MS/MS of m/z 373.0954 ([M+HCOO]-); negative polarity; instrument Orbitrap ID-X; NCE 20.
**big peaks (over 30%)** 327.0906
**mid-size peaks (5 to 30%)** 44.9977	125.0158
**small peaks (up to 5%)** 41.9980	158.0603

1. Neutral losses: CH2O2 (formic acid from the adduct) to 327.0906
2. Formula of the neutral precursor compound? C18H17ClN2O2
3. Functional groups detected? amide, lactam, benzene ring, aryl chloride
4. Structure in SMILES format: O=C(Cc1ccc(Cl)cc1)NC1CC(=O)N(c2ccccc2)C1
